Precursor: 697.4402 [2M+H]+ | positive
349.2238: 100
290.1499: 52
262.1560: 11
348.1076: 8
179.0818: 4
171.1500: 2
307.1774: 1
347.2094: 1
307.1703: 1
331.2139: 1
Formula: C18H28N4O3
Precursor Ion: C36H57N8O6+
Fragments: 349.2238 C18H29N4O3+; 290.1499 C15H20N3O3+; 262.1560 C14H20N3O2+; 179.0818 C9H11N2O2+
Smiles: CC1Cc2c(C(=O)N3CC(=O)N(C(C)C)C(C)(C)C3)n[nH]c2C(C)O1
Instrument: Bruker timsTOF Pro 2
Collision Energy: 40 eV
Ccs: 276.2
